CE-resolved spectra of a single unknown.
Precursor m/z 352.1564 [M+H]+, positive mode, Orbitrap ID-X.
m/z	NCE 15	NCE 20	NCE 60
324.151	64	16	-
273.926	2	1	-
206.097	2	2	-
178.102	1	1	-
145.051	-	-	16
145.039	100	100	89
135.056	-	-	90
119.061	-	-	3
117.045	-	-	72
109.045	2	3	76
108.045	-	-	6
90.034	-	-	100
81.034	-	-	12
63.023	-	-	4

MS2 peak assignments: 145.051 C7H5N4+; 109.045 C7H6F+; 90.034 C6H4N+; 81.034 C5H5O+. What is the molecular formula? C19H18FN5O. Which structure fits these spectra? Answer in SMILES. O=C(c1cccc(-n2cnnn2)c1)N1CCCC1Cc1ccc(F)cc1.
